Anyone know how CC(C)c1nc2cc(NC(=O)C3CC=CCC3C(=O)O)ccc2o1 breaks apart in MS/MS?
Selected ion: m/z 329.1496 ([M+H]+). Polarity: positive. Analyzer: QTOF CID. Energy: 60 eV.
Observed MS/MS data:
79.0542(25%) <C6H7+>, 108.0451(17%) <C6H6NO+>, 132.0451(17%) <C8H6NO+>, 133.0403(41%) <C7H5N2O+>, 160.0403(23%), 161.0718(52%) <C9H9N2O+>, 162.0792(50%) <C9H10N2O+>, 175.0878(16%) <C10H11N2O+>, 176.0956(17%) <C10H12N2O+>, 177.1027(25%) <C10H13N2O+>,
187.0505(19%) <C10H7N2O2+>, 188.0346(16%), 203.0826(26%) <C11H11N2O2+>, 241.0614(100%) <C13H9N2O3+>, 242.0682(59%) <C13H10N2O3+>, 257.0927(44%) <C14H13N2O3+>
CCS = 184.1
